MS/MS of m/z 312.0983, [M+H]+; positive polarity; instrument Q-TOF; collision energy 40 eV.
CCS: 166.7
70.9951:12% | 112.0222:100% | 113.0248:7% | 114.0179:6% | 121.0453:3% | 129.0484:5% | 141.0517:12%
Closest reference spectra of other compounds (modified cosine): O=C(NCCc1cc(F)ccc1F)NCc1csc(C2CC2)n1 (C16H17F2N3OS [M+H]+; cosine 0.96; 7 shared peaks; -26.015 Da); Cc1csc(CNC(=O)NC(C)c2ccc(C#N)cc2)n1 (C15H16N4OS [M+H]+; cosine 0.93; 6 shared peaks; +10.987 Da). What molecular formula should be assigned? C14H15F2N3OS. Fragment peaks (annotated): 141.0517 C8H7F2+; 129.0484 C5H9N2S+. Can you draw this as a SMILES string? Cc1nc(CNC(=O)NCCc2c(F)cccc2F)cs1.
